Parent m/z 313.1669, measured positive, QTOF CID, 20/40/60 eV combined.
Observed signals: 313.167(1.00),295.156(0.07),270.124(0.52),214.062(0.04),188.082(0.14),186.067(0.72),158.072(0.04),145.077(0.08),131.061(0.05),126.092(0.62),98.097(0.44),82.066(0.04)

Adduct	[M+H]+
Formula	C17H20N4O2
Smiles	C1CNC(C)C(C(=O)Nc2ccc(Oc3ncccn3)cc2)C1
